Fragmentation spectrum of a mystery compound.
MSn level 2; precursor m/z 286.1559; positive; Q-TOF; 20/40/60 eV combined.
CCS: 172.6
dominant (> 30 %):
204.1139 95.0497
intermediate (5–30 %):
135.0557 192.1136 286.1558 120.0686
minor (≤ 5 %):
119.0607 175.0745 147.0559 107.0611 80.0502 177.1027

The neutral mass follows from [M+H]+ as 286.1559 - 1.0073 = 285.1486 Da.
Filtering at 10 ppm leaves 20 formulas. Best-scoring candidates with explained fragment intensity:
C7H21FN7O2P +2.8 ppm, 57%
C16H19N3O2 +3.1 ppm, 100%
C8H24ClN7S -5.7 ppm, 59%
C11H20ClN7 +6.1 ppm, 68%
C9H16FN9O +8.6 ppm, 100%
Tied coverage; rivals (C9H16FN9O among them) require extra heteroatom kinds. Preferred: C16H19N3O2, +3.1 ppm, RDBE 9.
Reading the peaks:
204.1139 C11H14N3O+, loss of C5H6O
192.1136 C10H14N3O+, loss of C6H6O
135.0557 C7H7N2O+, loss of C9H13NO
120.0686 C7H8N2+, loss of C9H12NO2
119.0607 C7H7N2+, loss of C9H13NO2
95.0497 C6H7O+, loss of C10H13N3O
Assign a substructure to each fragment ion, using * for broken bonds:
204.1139 *CN(C)c1ccc(C(=O)NC2CC2)cn1
192.1136 *N(C)c1ccc(C(=O)NC2CC2)cn1
135.0557 *C(=O)c1ccc(N(*)C)nc1
120.0686 *CN(C)c1ccc(*)cn1
These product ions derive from Cc1occc1CN(C)c1ccc(C(=O)NC2CC2)cn1, molecular formula C16H19N3O2.
